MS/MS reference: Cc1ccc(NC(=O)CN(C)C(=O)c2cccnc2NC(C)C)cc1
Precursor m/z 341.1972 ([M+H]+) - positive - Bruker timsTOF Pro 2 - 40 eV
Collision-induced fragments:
93.0453/5
121.0401/25
123.0560/3
145.0766/100
163.0873/52
